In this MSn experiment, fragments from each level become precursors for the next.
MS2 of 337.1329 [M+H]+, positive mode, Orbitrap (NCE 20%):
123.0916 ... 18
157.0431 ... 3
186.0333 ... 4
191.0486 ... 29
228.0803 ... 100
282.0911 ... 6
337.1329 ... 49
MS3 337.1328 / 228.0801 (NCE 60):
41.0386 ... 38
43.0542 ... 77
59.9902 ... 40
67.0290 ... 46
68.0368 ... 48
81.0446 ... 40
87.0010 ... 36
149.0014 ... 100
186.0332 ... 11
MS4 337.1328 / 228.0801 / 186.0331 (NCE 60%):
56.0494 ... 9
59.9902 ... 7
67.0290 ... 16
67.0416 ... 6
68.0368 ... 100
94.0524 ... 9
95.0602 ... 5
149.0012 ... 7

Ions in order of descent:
C15H21N4O3S+, minus C6H7NO gives C9H14N3O2S+, minus C3H6 gives C6H8N3O2S+
Q: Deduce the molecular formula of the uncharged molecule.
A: C15H20N4O3S
Q: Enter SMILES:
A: O=S(=O)(c1cn(C(C)C)cn1)N1CC(Oc2ccnc(C)c2)C1
Q: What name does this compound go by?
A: 2-methyl-4-[(1-{[1-(propan-2-yl)-1H-imidazol-4-yl]sulfonyl}azetidin-3-yl)oxy]pyridine
